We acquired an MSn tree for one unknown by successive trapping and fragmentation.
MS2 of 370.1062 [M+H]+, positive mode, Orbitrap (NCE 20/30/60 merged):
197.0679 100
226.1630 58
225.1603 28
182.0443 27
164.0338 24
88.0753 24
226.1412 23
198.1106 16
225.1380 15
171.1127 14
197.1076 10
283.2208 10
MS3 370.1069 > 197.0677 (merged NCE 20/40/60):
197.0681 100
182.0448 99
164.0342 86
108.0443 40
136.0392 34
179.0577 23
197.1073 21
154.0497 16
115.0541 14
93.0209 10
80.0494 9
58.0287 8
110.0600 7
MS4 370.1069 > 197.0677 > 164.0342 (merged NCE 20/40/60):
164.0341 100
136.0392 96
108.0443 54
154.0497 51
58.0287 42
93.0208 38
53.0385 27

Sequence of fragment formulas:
C15H20N3O6S+ -(C6H9N2O2S)-> C9H11NO4+ -(CH5O)-> C8H6NO3+
Give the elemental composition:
C15H19N3O6S
Write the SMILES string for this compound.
c1(NS(=O)(=O)c2cnn(C(C)C)c2)cc(C(=O)O)cc(OC)c1OC
